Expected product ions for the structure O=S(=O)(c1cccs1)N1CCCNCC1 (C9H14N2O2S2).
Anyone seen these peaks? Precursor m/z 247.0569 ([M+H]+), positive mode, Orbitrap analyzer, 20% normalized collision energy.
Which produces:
247.0566: I = 100
163.0533: I = 30
99.0915: I = 13
44.0495: I = 6
98.0836: I = 4
82.0649: I = 3
56.0494: I = 3
